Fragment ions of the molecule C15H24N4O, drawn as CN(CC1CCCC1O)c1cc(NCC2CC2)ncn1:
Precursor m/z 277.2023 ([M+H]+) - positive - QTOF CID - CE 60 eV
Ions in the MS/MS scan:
79.055	33	C6H7+
81.045	100	C4H5N2+
81.071	25	C6H9+
109.064	22	C7H9O+
110.072	41	C5H8N3+
123.067	36	C5H7N4+
125.083	59	C5H9N4+
135.093	23
137.083	44	C6H9N4+
149.086	44
163.099	20	C8H11N4+
177.114	26	C9H13N4+
Ion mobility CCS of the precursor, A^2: 170.7
